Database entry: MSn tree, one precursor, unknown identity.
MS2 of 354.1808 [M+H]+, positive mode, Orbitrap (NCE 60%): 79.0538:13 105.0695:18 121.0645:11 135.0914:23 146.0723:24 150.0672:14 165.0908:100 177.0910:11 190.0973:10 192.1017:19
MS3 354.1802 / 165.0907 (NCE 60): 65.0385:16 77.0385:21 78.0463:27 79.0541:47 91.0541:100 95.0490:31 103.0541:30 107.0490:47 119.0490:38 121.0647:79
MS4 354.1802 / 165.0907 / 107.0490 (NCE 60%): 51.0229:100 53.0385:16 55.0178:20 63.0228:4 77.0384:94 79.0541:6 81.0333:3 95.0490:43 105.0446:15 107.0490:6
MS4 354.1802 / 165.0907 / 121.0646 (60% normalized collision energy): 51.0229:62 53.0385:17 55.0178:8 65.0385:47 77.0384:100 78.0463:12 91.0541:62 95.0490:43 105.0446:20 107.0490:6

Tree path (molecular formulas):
C20H24N3O3+, minus C10H11N3O gives C10H13O2+, minus C3H6O gives C7H7O+
C20H24N3O3+, minus C10H11N3O gives C10H13O2+, minus C2H4O gives C8H9O+
{"formula": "C20H23N3O3", "smiles": "COc1cc2c(cc1OC)CN(C(=O)c1cc3c(nn1)CCCC3)CC2"}
